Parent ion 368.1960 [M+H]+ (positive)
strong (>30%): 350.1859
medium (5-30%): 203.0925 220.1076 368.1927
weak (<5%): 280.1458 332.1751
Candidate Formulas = C16H26ClN7O (0.0 ppm), C19H27F2N3S (-1.8 ppm), C21H25N3O3 (-2.4 ppm), C21H28ClF2N (+2.4 ppm), C15H30ClN3O5 (+3.6 ppm); 25 CHNOPSFCl formulas within 5 ppm
Formula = C21H25N3O3
Groups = amide; alcohol; benzene ring; pyridine; piperidine
Smiles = C1(O)(c2ccccc2)CCN(C(=O)c2ccnc(NC(=O)C(C)C)c2)CC1
Instrument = Orbitrap ID-X
Collision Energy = NCE 20%
